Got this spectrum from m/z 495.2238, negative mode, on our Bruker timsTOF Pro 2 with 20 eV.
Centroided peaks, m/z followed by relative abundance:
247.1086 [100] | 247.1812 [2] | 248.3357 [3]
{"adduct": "[2M-H]-", "neutral_mass": "248.1161", "formula": "C13H16N2O3", "precursor_ion": "C26H31N4O6-"}
